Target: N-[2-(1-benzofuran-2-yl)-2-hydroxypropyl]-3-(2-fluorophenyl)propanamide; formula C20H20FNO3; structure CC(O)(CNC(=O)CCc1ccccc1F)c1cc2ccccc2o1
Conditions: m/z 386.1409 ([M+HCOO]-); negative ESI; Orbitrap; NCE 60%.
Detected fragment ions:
Large, 30-100% | 44.9976
Medium, 5-30% | 146.0604, 117.0339, 160.0758
Small, 0-5% | 184.0759, 158.0601
